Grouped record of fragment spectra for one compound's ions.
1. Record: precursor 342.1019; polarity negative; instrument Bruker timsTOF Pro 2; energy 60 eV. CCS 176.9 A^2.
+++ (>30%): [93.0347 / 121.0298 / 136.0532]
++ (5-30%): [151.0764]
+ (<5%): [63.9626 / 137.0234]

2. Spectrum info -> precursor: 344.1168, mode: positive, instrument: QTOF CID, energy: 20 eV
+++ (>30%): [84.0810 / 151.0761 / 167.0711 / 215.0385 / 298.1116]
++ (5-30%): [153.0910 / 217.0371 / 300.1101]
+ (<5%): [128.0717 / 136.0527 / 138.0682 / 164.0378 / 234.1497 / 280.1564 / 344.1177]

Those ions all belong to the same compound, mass 343.1092 from 342.1019 as [M-H]-, 343.1095 from 344.1168 as [M+H]+.
{"formula": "C15H21NO6S", "fragments": "from the [M+H]+ precursor, 298.1116 C14H20NO4S+; 215.0385 C9H11O4S+; 153.0910 C9H13O2+; 151.0761 C9H11O2+; 84.0810 C5H10N+", "smiles": "COc1cc(C)c(S(=O)(=O)N2CCCCC2C(=O)O)cc1OC", "name": "1-(4,5-dimethoxy-2-methylbenzenesulfonyl)piperidine-2-carboxylic acid"}
